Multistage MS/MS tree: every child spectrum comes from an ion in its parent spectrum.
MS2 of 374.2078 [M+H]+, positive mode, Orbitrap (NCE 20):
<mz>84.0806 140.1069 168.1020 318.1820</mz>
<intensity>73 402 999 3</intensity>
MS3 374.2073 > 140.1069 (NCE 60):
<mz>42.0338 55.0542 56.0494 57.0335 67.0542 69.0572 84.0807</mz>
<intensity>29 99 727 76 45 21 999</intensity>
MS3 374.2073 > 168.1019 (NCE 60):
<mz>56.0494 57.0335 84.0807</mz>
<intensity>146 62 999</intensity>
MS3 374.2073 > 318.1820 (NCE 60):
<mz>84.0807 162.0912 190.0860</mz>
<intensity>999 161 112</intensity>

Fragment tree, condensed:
C20H28N3O4+ -(C12H14N2O3)-> C8H14NO+
C20H28N3O4+ -(C11H14N2O2)-> C9H14NO2+
C20H28N3O4+ -(C3H4O)-> C17H24N3O3+
FORMULA: C20H27N3O4
SMILES: CCC(=O)N1CCCCC1C(=O)NC1CC(=O)N(c2cccc(OC)c2)C1
